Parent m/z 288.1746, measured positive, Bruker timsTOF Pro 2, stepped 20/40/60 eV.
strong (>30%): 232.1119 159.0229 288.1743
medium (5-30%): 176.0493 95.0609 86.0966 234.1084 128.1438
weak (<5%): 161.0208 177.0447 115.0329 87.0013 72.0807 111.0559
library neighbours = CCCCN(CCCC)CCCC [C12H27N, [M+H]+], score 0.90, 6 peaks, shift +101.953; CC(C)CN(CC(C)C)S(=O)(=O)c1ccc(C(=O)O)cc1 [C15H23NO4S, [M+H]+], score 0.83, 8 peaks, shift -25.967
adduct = [M+H]+
candidate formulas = C11H19F2N7 (+1.1 ppm), C13H25N3O2S (+2.0 ppm), C10H23F2N3O4 (+5.8 ppm), C13H22FN3O3 (+9.8 ppm); 12 CHNOPSFCl formulas within 10 ppm
formula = C13H25N3O2S
groups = sulfonamide; imidazole
smiles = CCn1cnc(S(=O)(=O)N(CC(C)C)CC(C)C)c1
